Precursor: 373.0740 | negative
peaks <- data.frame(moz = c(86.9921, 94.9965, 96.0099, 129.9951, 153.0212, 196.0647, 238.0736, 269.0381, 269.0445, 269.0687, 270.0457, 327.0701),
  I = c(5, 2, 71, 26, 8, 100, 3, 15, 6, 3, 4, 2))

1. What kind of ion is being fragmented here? [M+HCOO]-
2. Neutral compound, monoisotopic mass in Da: 328.0761
3. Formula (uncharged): C13H17ClN4O2S
4. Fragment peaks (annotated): 270.0457 C11H13ClN3OS-; 238.0736 C11H13ClN3O-; 196.0647 C9H11ClN3-; 129.9951 C4H4NO2S-; 86.9921 C3H3OS-
5. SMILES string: NC(=O)CSCC(=O)N1CCN(c2cc(Cl)ccn2)CC1
6. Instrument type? Bruker timsTOF Pro 2
7. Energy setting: 40 eV
8. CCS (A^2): 186.3
